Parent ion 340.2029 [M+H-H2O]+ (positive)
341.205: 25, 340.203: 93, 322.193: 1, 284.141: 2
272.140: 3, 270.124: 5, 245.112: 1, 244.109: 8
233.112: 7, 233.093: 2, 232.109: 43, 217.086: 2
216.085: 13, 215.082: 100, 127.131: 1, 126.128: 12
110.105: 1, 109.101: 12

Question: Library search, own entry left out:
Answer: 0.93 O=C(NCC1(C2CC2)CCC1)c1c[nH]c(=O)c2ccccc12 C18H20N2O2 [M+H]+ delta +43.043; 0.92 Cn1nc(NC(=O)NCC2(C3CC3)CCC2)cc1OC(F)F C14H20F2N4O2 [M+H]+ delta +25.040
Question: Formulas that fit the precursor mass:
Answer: C20H27N3O3 (+2.6 ppm), C17H31N3O3S (-6.8 ppm), C15H25F2N7O (-7.5 ppm), C25H27NO (-8.6 ppm); 41 CHNOPSFCl formulas within 10 ppm
Question: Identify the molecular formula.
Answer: C20H27N3O3
Question: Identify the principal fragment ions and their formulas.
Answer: 272.140 C15H18N3O2+, 270.124 C15H16N3O2+, 244.109 C13H14N3O2+, 232.109 C12H14N3O2+, 215.082 C12H11N2O2+, 126.128 C8H16N+, 109.101 C8H13+
Question: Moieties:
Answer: amide; alcohol; methoxy; benzene ring; imidazole
Question: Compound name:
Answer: N-{[1-(1-hydroxy-2-methylpropyl)cyclopropyl]methyl}-2-(3-methoxyphenyl)-5-methyl-1H-imidazole-4-carboxamide
Question: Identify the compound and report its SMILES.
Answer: COc1cccc(-c2nc(C(=O)NCC3(C(O)C(C)C)CC3)c(C)[nH]2)c1
Question: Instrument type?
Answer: Bruker timsTOF Pro 2
Question: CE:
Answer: 20 eV
Question: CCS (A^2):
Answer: 190.4
